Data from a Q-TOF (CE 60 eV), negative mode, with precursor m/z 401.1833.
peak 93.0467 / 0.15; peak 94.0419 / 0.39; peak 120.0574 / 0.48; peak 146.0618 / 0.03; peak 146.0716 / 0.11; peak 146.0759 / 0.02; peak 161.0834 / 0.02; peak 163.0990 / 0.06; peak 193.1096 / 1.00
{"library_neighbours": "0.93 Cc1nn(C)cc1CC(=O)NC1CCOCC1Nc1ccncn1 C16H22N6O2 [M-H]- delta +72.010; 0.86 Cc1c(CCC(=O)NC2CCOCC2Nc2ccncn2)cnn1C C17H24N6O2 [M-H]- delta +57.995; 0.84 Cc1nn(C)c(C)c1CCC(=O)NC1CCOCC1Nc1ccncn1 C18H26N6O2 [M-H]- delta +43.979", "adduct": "[M+HCOO]-", "neutral_mass": "356.1848", "formula": "C19H24N4O3", "fragments": "193.1096 C9H13N4O-, 163.0990 C8H11N4-, 146.0716 C8H8N3-, 146.0618 C9H8NO-, 120.0574 C6H6N3-, 94.0419 C4H4N3-, 93.0467 C5H5N2-", "groups": "amide; methoxy; benzene ring; pyrimidine", "smiles": "COc1ccccc1CCC(=O)NC1CCOCC1Nc1ccncn1"}
